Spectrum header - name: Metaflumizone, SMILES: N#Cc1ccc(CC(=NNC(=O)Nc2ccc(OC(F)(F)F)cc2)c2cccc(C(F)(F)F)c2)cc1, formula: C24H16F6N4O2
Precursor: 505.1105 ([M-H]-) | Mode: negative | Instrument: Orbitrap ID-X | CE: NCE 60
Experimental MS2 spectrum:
     peak_mz       I(rel)          Ion
     102.034         63.5       C7H4N-
     115.030          8.7      C7H3N2-
     116.037         71.4      C7H4N2-
     116.050         15.1       C8H6N-
     117.045        100.0      C7H5N2-
     131.061          4.7
     141.045         43.9      C9H5N2-
     145.027          4.0      C7H4F3-
     157.026          3.2      C8H4F3-
     171.042          6.5      C9H6F3-
     199.048          9.7    C9H6F3N2-
     214.065         13.6
     232.056          3.4
     234.072          5.8
     242.072          7.7
     272.068          6.2    C16H9F3N-
     274.084          8.2
     285.063         76.0   C16H8F3N2-
     300.074          5.4   C16H9F3N3-
     302.090         48.4  C16H11F3N3-
